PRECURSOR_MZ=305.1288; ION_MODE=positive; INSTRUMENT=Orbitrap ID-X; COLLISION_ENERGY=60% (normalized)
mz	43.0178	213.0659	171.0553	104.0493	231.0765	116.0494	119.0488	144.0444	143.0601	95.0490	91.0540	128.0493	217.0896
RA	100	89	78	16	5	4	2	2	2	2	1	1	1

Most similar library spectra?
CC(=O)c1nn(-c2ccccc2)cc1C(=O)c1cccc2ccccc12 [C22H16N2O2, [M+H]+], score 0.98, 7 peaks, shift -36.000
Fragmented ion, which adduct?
[M+H]+
Neutral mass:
304.1212
Formula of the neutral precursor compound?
C19H16N2O2
MS2 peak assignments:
213.0659 C12H9N2O2+; 171.0553 C10H7N2O+; 43.0178 C2H3O+
Structure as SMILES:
n1(-c2ccccc2)cc(C(=O)c2ccc(C)cc2)c(C(C)=O)n1
